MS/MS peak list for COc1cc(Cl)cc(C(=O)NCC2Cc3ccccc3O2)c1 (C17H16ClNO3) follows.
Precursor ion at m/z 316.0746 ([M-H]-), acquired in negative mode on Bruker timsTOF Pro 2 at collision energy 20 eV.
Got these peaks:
STRONG (> 30 %): 184.0169 [C8H7ClNO2-] / 210.0332 [C10H9ClNO2-] / 316.0751 [C17H15ClNO3-] | MEDIUM (5–30 %): 93.0349 [C6H5O-] / 119.0503 [C8H7O-]
